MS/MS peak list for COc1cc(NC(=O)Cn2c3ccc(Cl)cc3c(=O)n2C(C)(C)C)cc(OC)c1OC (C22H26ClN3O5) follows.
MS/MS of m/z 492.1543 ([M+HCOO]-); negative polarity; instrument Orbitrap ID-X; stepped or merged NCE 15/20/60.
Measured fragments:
44.9977	11
165.9930	100	C7H3ClN2O-
167.0008	8	C7H4ClN2O-
179.0011	3	C8H4ClN2O-
223.0635	15	C11H12ClN2O-
316.0480	11
388.1434	5	C20H23ClN3O3-
446.1490	44	C22H25ClN3O5-
